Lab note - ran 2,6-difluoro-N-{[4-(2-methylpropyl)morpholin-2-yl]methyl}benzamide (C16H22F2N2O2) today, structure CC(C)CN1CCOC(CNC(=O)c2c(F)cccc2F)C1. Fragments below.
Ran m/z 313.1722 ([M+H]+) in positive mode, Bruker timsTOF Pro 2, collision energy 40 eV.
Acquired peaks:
72.081:9[C4H10N+] 74.060:2[C3H8NO+] 80.050:5[C5H6N+] 82.065:7[C5H8N+] 100.076:41[C5H10NO+] 100.113:4[C6H14N+] 112.113:3[C7H14N+] 113.020:4[C6H3F2+] 128.144:3[C8H18N+] 130.123:5[C7H16NO+] 141.016:100[C7H3F2O+] 142.123:2[C8H16NO+] 154.047:5[C8H6F2N+] 154.123:3[C9H16NO+] 156.139:48[C9H18NO+] 313.171:3[C16H23F2N2O2+]
